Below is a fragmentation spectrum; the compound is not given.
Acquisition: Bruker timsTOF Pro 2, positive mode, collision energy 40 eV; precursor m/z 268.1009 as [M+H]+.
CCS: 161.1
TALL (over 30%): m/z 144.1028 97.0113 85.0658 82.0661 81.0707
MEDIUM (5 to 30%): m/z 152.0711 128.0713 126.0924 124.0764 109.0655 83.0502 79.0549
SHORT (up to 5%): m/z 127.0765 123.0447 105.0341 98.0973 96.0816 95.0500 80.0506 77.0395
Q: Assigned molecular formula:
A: C13H17NO3S
Q: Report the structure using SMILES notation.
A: O=C(O)CC1CCN(C(=O)Cc2ccsc2)CC1
Q: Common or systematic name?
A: 2-{1-[2-(thiophen-3-yl)acetyl]piperidin-4-yl}acetic acid
